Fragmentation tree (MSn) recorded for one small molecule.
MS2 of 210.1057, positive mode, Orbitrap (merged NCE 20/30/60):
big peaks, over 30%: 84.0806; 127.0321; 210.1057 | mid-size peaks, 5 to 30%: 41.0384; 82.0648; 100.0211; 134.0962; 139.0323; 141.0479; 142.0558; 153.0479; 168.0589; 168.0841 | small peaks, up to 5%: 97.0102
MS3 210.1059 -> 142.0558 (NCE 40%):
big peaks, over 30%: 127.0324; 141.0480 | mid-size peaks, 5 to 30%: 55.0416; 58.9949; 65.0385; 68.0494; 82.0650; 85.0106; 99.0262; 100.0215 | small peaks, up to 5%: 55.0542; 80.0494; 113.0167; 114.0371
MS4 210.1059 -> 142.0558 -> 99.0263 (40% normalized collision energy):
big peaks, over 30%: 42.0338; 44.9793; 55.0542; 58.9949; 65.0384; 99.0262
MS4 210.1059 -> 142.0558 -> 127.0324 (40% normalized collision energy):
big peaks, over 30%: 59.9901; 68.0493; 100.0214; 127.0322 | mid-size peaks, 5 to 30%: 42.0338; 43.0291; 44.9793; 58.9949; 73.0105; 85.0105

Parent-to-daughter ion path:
C10H16N3S+ -(C4H6N)-> C6H10N2S+ -(CH3N2)-> C5H7S+
C10H16N3S+ -(C4H6N)-> C6H10N2S+ -(CH3)-> C5H7N2S+
{"adduct": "[M+H]+", "formula": "C10H15N3S", "class": "Organoheterocyclic compounds / Azepines", "name": "Talipexole", "smiles": "C=CCN1CCc2nc(N)sc2CC1"}
